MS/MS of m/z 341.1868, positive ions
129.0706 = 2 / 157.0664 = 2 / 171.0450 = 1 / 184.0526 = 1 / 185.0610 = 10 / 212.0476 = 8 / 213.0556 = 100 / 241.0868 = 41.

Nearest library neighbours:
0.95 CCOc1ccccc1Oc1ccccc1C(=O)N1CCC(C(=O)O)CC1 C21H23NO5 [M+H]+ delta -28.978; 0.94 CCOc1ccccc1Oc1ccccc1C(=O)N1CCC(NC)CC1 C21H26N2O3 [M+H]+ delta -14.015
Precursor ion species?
[M+H]+
Candidate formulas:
C11H26FN6O3P (+2.1 ppm), C20H24N2O3 (+2.4 ppm), C15H24F4N2O2 (+6.3 ppm); 41 CHNOPSFCl formulas within 10 ppm
Molecular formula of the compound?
C20H24N2O3
Formula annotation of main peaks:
241.0868 C15H13O3+; 213.0556 C13H9O3+; 185.0610 C12H9O2+
Canonical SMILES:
CCOc1ccccc1Oc1ccccc1C(=O)N1CCC(N)CC1
Instrument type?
Bruker timsTOF Pro 2
CE:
40 eV
Collision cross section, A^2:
180.2
